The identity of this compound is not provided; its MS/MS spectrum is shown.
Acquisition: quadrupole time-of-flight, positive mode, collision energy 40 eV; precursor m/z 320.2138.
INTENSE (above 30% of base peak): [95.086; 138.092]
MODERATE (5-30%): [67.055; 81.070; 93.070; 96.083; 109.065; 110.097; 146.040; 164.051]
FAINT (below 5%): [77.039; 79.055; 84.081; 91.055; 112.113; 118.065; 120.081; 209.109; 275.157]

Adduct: [M+H]+
Formula: C18H26FN3O
Smiles: CN(C)C(CNC(=O)N1CCCC12CCC2)c1ccc(F)cc1
Name: N-[2-(dimethylamino)-2-(4-fluorophenyl)ethyl]-5-azaspiro[3.4]octane-5-carboxamide
